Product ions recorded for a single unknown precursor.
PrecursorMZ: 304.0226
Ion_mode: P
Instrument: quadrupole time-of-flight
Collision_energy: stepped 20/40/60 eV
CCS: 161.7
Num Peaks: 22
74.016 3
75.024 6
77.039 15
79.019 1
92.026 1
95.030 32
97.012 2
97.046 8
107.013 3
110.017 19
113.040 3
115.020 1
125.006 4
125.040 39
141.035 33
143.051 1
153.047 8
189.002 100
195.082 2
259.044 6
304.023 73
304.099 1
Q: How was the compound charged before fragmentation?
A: [M+H]+
Q: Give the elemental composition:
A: C10H10FN3O3S2
Q: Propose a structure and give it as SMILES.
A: COc1ccc(S(=O)(=O)Nc2nnc(C)s2)cc1F
